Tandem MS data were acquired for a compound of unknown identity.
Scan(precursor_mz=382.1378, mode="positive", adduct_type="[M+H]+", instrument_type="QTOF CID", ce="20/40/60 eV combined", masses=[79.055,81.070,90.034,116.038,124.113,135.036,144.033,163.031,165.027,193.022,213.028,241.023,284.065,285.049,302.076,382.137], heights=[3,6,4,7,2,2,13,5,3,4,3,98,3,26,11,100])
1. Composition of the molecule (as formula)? C18H18F3N3O3
2. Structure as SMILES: FC(F)(F)c1nc(-c2cccc(C(=O)N3CCOC4(CCCC4)C3)c2)no1
